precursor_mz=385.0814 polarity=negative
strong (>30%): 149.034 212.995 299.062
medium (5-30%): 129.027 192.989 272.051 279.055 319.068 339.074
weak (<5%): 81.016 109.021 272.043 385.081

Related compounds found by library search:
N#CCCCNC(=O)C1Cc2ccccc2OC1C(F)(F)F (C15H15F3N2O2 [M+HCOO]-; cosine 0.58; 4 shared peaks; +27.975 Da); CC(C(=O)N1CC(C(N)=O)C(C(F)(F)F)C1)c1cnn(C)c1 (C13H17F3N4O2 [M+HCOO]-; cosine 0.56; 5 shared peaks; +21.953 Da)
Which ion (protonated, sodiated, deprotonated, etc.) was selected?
[M+HCOO]-
What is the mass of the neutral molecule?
340.0817
Formula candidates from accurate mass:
C18H16ClF3O (-2.9 ppm), C11H15F3N4O3S (+4.4 ppm), C8H19F3N4O3S2 (-5.5 ppm); 96 CHNOPSFCl formulas within 10 ppm
Q: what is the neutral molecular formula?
C11H15F3N4O3S
State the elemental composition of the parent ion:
C12H16F3N4O5S-
Identify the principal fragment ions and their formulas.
339.074 C11H14F3N4O3S-, 319.068 C11H13F2N4O3S-, 299.062 C11H12FN4O3S-, 272.051 C10H11FN3O3S-, 192.989 C5H3F2N2O2S-, 149.034 C5H4F3N2-, 129.027 C5H3F2N2-, 109.021 C5H2FN2-
Annotated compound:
3-ethyl-4-{[1-(2,2,2-trifluoroethyl)-1H-pyrazol-4-yl]sulfonyl}piperazin-2-one
Identify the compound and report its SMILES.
CCC1C(=O)NCCN1S(=O)(=O)c1cnn(CC(F)(F)F)c1
Instrument:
Bruker timsTOF Pro 2
CE:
20/40/60 eV combined
Collision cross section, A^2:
173.2
